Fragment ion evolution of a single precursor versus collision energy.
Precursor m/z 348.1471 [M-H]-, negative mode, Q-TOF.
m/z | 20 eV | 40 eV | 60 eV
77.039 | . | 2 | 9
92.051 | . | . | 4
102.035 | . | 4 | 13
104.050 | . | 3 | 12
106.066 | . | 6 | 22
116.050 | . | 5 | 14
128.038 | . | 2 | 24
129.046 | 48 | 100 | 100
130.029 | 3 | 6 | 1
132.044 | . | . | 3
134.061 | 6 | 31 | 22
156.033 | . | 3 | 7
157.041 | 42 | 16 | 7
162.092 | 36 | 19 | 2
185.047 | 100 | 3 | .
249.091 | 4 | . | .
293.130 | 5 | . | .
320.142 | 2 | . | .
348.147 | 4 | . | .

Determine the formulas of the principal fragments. 185.047 C9H5N4O-, 162.092 C10H12NO-, 134.061 C8H8NO-, 116.050 C8H6N-, 106.066 C7H8N-, 104.050 C7H6N-, 102.035 C7H4N-
Write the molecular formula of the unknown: C19H19N5O2
Annotated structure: O=C(Cc1ccc(-n2cnnn2)cc1)N(c1ccccc1)C1CCOC1
